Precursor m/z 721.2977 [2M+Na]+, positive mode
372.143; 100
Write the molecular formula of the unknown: C19H19N5O2
Which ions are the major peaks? 372.143 C19H19N5NaO2+
Instrument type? Bruker timsTOF Pro 2
Which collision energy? 20 eV
Collision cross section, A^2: 266.9
